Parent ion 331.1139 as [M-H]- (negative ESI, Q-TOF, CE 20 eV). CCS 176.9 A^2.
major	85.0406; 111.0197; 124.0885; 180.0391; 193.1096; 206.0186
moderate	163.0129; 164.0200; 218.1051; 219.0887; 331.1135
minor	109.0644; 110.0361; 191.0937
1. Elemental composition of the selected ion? C12H14F3N6O2-
2. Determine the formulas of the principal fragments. 206.0186 C6H3F3N3O2-; 193.1096 C9H13N4O-; 180.0391 C5H5F3N3O-; 124.0885 C6H10N3-; 85.0406 C3H5N2O-
3. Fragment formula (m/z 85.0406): C3H5N2O-
4. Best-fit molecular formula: C12H15F3N6O2
5. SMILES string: CCc1cc(NC(=O)NC(C)c2nc(C(F)(F)F)no2)n(C)n1
